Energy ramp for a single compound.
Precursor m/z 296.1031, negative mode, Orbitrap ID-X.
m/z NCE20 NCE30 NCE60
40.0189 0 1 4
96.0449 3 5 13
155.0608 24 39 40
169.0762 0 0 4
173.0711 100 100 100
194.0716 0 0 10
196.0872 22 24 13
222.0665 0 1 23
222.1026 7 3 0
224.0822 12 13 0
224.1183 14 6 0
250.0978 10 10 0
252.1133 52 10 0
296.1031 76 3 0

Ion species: [M-H]-
Which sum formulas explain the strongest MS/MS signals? 252.1133 C15H14N3O-, 250.0978 C15H12N3O-, 224.1183 C14H14N3-, 224.0822 C13H10N3O-, 222.0665 C13H8N3O-, 196.0872 C12H10N3-, 155.0608 C10H7N2-, 96.0449 C5H6NO-
What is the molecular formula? C16H15N3O3
Tentative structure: N1(C(=O)c2ccc(-c3cncnc3)cc2)CCCC1C(=O)O
